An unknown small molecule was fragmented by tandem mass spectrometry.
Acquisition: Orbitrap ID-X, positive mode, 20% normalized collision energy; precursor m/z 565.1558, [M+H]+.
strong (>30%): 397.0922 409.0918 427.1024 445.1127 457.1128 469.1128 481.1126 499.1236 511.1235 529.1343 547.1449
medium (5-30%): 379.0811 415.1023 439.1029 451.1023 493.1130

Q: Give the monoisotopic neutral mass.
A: 564.1479
Q: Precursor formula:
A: C26H29O14+
Q: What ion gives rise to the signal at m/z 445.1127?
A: C22H21O10+
Q: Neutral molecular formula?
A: C26H28O14
Q: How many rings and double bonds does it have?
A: 13
Q: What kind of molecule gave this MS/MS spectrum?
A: Flavonoids / Flavonoid glycosides
Q: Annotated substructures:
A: phenol, alcohol, benzene ring
Q: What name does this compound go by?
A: Vicenin 3
Q: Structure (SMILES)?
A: O=c1cc(-c2ccc(O)cc2)oc2c(C3OCC(O)C(O)C3O)c(O)c(C3OC(CO)C(O)C(O)C3O)c(O)c12
Q: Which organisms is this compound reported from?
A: Passiflora incarnata, Vitex polygama, among others
